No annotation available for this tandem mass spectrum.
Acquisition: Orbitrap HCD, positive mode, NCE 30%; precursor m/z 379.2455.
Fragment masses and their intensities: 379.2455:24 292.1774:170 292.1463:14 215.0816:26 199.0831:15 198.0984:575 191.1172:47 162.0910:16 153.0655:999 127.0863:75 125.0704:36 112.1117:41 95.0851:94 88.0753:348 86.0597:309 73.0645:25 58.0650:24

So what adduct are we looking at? [M+H]+
Molecular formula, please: C18H30N6O3
Which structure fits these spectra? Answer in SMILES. CN(C)C(=O)Cn1cc(C(=O)NCC2(N3CCOCC3)CCCCC2)nn1
